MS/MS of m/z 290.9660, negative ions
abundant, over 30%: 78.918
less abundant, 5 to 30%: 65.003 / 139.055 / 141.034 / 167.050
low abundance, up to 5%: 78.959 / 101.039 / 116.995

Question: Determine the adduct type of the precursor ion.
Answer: [M-H]-
Question: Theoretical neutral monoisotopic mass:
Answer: 291.9735
Question: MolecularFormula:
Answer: C13H9BrO3
Question: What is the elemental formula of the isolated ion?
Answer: C13H8BrO3-
Question: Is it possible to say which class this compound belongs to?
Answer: Biphenyls and derivatives
Question: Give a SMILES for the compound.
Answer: c1ccccc1-c1cc(Br)c(O)c(C(=O)O)c1
Question: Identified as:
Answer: 3-Bromo-5-phenylsalicylic acid
Question: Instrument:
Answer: Orbitrap ID-X
Question: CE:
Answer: 60% (normalized)
